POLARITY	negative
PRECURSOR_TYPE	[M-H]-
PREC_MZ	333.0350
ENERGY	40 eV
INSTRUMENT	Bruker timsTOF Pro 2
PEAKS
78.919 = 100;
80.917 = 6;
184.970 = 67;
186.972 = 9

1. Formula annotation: C14H15BrN4O
2. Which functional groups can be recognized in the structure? urea; pyridine; aryl bromide
3. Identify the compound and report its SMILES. Cc1nc(NC(=O)NCCc2cccnc2)ccc1Br
4. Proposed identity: 3-(5-bromo-6-methylpyridin-2-yl)-1-[2-(pyridin-3-yl)ethyl]urea
